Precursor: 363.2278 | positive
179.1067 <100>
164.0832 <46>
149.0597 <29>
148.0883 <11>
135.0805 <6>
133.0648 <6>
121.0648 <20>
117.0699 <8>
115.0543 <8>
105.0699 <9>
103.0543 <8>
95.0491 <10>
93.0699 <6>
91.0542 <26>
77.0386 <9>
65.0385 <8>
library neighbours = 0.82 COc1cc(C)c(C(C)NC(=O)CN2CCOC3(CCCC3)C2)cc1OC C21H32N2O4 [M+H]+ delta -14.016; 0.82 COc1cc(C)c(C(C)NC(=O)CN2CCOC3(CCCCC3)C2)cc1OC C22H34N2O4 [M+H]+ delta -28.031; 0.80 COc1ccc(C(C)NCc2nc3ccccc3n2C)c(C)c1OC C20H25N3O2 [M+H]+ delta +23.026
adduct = [M+H]+
formula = C20H30N2O4
rdbe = 7
smiles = COc1cc(C)c(C(C)NC(=O)CN2CCOC3(CCC3)C2)cc1OC
instrument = Orbitrap ID-X, MSn scans merged into one pseudo-MS2
collision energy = merged NCE 15/20/30/40/60
